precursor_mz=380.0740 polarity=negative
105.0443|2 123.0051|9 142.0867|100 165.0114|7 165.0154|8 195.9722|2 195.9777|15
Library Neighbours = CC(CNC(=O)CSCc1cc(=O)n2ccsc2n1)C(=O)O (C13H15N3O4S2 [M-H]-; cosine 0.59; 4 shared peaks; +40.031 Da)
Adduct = [M-H]-
Neutral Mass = 381.0817
Candidate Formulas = C16H19N3O4S2 (-1.1 ppm), C14H20ClNO9 (-3.6 ppm), C15H18ClF2NO6 (+5.8 ppm), C21H16FNO3S (-5.8 ppm); 149 CHNOPSFCl formulas within 10 ppm
Formula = C16H19N3O4S2
Smiles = CC1CCC(C(=O)O)CN1C(=O)CSCc1cc(=O)n2ccsc2n1
Instrument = Bruker timsTOF Pro 2
Collision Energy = 40 eV
Ccs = 191.1
